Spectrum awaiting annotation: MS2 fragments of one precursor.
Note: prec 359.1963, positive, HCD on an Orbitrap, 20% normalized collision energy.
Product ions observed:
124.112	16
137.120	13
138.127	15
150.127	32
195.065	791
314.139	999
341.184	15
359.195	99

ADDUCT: [M+H]+
NEUTRAL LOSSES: C2H7N (dimethylamine or ethylamine) to 314.139
FORMULA: C20H26N2O4
GROUPS: amide; methoxy; tertiary amine; benzene ring
SMILES: COc1cc(C(=O)NCC(c2ccccc2)N(C)C)cc(OC)c1OC
